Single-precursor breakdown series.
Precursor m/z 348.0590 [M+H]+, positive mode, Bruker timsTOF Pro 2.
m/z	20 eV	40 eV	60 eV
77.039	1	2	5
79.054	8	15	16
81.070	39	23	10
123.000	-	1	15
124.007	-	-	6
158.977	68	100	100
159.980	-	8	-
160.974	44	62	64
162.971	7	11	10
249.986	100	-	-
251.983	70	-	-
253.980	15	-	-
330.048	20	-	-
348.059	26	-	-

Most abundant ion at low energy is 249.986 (C9H10Cl2NOS+); at high energy it is 158.977 (C7H5Cl2+).
{"fragments": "330.048 C15H18Cl2NOS+; 249.986 C9H10Cl2NOS+; 158.977 C7H5Cl2+; 123.000 C7H4Cl+; 81.070 C6H9+; 79.054 C6H7+", "formula": "C15H19Cl2NO2S", "smiles": "O=C(CSCc1ccc(Cl)cc1Cl)NC1(CCO)CCC1"}
